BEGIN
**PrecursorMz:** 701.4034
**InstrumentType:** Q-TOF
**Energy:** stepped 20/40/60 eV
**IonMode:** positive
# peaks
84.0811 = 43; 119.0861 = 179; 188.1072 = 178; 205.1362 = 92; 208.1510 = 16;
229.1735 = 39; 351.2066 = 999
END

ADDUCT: [2M+H]+
NEUTRAL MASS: 350.1994
PRECURSOR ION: C44H53N4O4+
FORMULA: C22H26N2O2
GROUPS: amide; benzene ring; piperidine
SMILES: N1(C(=O)c2ccccc2)CCC(NC(=O)C(C)(C)c2ccccc2)CC1
